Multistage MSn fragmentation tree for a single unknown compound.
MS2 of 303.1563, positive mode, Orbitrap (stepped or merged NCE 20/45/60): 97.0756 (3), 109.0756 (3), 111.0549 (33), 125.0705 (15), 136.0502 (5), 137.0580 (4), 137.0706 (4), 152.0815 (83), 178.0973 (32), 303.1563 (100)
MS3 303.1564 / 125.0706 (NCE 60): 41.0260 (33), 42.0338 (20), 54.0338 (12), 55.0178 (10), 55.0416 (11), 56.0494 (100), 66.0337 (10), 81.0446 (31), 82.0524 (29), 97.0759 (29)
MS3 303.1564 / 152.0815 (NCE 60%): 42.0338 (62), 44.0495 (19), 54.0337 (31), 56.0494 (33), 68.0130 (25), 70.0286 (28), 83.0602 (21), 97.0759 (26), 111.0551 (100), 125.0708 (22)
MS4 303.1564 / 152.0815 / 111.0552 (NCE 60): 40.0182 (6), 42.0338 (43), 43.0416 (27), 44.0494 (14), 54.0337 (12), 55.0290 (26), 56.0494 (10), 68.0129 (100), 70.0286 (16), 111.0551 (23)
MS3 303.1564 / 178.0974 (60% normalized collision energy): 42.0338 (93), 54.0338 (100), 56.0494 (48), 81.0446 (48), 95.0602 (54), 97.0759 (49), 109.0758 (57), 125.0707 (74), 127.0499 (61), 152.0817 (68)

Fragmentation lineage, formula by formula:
C14H19N6O2+, minus C7H9N3O gives C7H10N3O+, minus C2H3N gives C5H7N2O+
C14H19N6O2+, minus C5H7N3O gives C9H12N3O+
What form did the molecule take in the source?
[M+H]+
From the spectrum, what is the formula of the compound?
C14H18N6O2
SMILES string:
COc1cc(N2CCN(c3nccn(C)c3=O)CC2)ncn1
